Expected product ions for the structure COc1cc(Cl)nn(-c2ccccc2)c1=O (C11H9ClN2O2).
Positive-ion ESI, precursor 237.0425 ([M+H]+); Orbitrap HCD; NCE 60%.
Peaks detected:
- Intermediate (5-30%): 51.0227	77.0383 [C6H5+]	78.9942	91.0414	91.0539	93.0571	102.9943	103.0414	104.0492	105.0445	118.0053	120.0441	130.0525	131.0602	169.0397 [C10H5N2O+]
- Dominant (>30%): 65.0383	68.0128	95.0489	119.0364	158.0474 [C9H6N2O+]
